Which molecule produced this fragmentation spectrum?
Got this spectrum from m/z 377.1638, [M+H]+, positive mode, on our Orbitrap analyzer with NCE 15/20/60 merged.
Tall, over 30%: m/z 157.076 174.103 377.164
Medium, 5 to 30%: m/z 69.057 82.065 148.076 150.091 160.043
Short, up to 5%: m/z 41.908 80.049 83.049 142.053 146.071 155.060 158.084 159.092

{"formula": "C18H24N4O3S", "smiles": "CS(=O)(=O)N1CCC(Cc2nc(-c3nccc4c3CCCC4)no2)CC1"}
